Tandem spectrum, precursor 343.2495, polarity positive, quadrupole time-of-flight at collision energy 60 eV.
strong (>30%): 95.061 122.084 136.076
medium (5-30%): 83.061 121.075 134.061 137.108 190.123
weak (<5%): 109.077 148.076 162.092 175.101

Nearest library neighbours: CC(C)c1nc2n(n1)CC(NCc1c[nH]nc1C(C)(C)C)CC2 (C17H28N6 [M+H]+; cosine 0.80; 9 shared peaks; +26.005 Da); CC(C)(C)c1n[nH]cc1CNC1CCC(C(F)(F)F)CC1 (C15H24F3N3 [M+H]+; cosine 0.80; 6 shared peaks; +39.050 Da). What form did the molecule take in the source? [M+H]+. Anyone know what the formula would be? C20H30N4O. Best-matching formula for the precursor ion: C20H31N4O+. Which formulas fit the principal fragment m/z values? 190.123 C12H16NO+, 137.108 C8H13N2+, 136.076 C8H10NO+, 134.061 C8H8NO+, 122.084 C7H10N2+, 121.075 C7H9N2+, 95.061 C5H7N2+, 83.061 C4H7N2+. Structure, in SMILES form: COc1cccc(N2CCC(NCc3c[nH]nc3C(C)(C)C)CC2)c1.
